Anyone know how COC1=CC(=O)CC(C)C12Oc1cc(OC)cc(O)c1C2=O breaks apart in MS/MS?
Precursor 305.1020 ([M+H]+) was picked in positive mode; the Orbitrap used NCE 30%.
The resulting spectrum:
strong (>30%): 167.0342 [C8H7O4+] 165.0549 [C9H9O3+] 69.0335 [C4H5O+] 237.0762 [C12H13O5+]
medium (5-30%): 273.0761 [C15H13O5+] 207.0656 [C11H11O4+] 305.1023 [C16H17O6+]
weak (<5%): 209.0814 [C11H13O4+]
